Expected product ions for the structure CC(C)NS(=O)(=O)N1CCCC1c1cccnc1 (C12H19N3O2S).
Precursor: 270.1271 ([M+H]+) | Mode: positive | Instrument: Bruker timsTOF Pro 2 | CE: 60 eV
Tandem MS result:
119.0614 / 100 (C7H7N2+)
105.0456 / 27 (C6H5N2+)
93.0581 / 24 (C6H7N+)
80.0509 / 18 (C5H6N+)
118.0657 / 13 (C8H8N+)
147.0926 / 11 (C9H11N2+)
92.0505 / 9 (C6H6N+)
117.0577 / 8 (C8H7N+)
Ion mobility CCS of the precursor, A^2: 162.0
